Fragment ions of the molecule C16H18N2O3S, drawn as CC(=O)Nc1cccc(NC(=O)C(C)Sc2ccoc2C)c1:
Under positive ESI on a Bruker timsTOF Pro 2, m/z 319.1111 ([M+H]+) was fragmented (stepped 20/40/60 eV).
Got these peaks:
Peak	Peak m/z	Rel. Int.
1	191.084	107
2	151.086	620
3	141.037	999
4	118.065	200
5	110.059	92
6	109.077	576
7	108.071	89
8	108.068	158
9	107.050	120
10	83.049	142
11	79.055	192
